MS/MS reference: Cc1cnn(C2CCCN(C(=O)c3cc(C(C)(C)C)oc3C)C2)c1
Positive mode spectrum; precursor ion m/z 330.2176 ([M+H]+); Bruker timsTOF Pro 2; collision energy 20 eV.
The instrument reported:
{"mz": [330.218, 248.165, 192.113, 165.092],
 "ab": [100, 13, 9, 89]}
CCS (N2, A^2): 187.5
